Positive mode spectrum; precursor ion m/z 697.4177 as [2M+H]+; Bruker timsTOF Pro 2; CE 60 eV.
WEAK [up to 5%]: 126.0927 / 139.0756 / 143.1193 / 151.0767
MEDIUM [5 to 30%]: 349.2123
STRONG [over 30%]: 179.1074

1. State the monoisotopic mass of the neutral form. 348.2049
2. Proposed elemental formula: C19H28N2O4
3. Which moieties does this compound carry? amide, lactam, methoxy, benzene ring
4. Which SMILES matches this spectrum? COc1ccc(C(C)(C)C(=O)NC2CCC(=O)NC2(C)C)cc1OC
